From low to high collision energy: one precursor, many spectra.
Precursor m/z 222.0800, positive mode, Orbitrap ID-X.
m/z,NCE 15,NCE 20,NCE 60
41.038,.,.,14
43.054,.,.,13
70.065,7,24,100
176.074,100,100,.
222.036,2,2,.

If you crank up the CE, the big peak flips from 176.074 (C7H14NO2S+) to 70.065 (C4H8N+).
- What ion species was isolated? [M+H]+
- Assigned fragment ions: 176.074 C7H14NO2S+, 70.065 C4H8N+, 43.054 C3H7+, 41.038 C3H5+
- Identify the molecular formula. C8H15NO4S
- Common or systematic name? 1-(propane-1-sulfonyl)pyrrolidine-2-carboxylic acid
- Tentative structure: CCCS(=O)(=O)N1CCCC1C(=O)O
